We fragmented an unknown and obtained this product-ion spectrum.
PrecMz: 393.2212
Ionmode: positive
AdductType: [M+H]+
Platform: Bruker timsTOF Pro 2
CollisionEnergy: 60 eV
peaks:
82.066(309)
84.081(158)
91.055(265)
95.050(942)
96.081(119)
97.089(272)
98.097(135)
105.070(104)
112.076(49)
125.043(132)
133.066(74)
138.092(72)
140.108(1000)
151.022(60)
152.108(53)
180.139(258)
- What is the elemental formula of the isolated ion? C21H33N2O3S+
- Composition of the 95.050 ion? C6H7O+
- What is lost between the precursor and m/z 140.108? C13H19NO2S
- Which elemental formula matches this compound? C21H32N2O3S
- Annotated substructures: amide, sulfone, secondary amine, benzene ring, piperidine
- Predicted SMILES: CNCC1CCCN(C(=O)C2(S(=O)(=O)c3cc(C)ccc3C)CCCC2)C1
